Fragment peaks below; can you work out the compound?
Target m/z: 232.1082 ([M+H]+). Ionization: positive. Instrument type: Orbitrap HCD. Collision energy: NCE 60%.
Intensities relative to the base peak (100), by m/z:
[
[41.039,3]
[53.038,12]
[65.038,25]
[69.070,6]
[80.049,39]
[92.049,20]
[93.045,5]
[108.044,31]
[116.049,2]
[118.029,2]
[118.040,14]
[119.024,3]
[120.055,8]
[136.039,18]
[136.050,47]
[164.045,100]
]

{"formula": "C12H13N3O2", "smiles": "O=C(O)c1cnc2c(cnn2C2CCCC2)c1"}
